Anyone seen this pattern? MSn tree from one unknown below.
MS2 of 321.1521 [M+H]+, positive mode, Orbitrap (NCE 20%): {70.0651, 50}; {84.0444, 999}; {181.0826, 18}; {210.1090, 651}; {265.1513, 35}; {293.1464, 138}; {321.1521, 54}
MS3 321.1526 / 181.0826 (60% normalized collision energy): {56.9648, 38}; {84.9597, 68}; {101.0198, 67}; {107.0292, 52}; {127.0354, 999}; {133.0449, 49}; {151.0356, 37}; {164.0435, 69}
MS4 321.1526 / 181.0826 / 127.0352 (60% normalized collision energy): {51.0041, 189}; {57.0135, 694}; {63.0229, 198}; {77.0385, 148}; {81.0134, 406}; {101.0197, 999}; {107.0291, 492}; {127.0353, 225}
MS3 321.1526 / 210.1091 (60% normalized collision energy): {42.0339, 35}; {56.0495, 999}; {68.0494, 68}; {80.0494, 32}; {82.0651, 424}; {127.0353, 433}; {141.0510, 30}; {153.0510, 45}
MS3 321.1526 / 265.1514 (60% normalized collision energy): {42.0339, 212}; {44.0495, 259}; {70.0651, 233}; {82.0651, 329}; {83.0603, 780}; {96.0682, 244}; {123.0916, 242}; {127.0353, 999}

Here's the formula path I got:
C16H19F2N4O+, minus C5H8N4O gives C11H11F2+, minus C4H6 gives C7H5F2+
C16H19F2N4O+, minus C4H5N3O gives C12H14F2N+
C16H19F2N4O+, minus CN2O gives C15H19F2N2+
- Provide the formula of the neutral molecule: C16H18F2N4O
- Molecule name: 4-[(3,4-difluorophenyl)methyl]-1-(1-methyl-1H-1,2,3-triazole-4-carbonyl)piperidine
- 2D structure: Cn1cc(C(=O)N2CCC(Cc3ccc(F)c(F)c3)CC2)nn1
